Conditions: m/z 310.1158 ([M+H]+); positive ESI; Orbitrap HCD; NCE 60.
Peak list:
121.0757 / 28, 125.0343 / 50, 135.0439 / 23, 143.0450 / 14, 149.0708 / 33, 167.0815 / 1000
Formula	C15H14F3N3O
Rdbe	9
Groups	amide; benzene ring; imidazole; trifluoromethyl
Smiles	O=C(Nc1ccc(C(F)(F)F)cc1)c1cn2c(n1)CCCC2
Name	N-[4-(TRIFLUOROMETHYL)PHENYL]-5H,6H,7H,8H-IMIDAZO[1,2-A]PYRIDINE-2-CARBOXAMIDE
